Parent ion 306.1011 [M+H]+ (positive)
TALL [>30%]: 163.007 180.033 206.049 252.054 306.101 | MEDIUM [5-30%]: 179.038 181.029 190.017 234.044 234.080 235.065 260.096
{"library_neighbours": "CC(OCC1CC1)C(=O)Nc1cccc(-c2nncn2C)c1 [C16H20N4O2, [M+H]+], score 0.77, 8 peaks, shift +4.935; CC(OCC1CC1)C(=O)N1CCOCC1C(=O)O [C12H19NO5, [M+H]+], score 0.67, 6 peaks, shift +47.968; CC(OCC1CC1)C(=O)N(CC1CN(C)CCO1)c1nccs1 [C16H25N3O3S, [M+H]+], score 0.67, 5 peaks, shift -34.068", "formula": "C15H16ClN3O2", "fragments": "260.096 C14H15ClN3+; 252.054 C11H11ClN3O2+; 234.080 C12H13ClN3+; 234.044 C11H9ClN3O+; 206.049 C10H9ClN3+; 190.017 C9H5ClN3+; 180.033 C8H7ClN3+; 163.007 C8H4ClN2+", "smiles": "CC(OCC1CC1)C(=O)Nc1ccc2cc(Cl)cnc2n1", "instrument": "Bruker timsTOF Pro 2", "collision_energy": "stepped 20/40/60 eV", "ccs": "171.7"}
